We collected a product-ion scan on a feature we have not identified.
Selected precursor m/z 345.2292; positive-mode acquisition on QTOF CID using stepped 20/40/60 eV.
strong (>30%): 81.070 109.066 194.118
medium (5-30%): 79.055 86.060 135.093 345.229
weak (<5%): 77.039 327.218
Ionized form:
[M+H]+
Anyone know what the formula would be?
C19H28N4O2
Write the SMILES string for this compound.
Cn1nc(CNC(=O)C2CCCCC2N2CCCC2=O)cc1C1CC1
